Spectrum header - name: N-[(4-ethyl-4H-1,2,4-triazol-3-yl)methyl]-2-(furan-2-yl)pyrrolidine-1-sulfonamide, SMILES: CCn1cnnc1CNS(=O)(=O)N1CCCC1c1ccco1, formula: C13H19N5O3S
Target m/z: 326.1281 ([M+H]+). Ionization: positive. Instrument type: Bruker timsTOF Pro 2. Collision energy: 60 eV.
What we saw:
# large [over 30%]
110.072 [C5H8N3+] 103.055 [C8H7+] 82.040 [C3H4N3+]
# medium [5 to 30%]
121.065 [C8H9O+] 98.072 [C4H8N3+] 95.049 [C6H7O+] 93.070 [C7H9+] 91.055 [C7H7+] 83.061 77.039 [C6H5+] 70.040 [C2H4N3+]
# small [up to 5%]
189.044 [C5H9N4O2S+] 136.076 [C8H10NO+] 127.098 [C5H11N4+] 97.051 [C3H5N4+] 81.034 [C5H5O+] 79.055 [C6H7+] 67.055 [C5H7+]
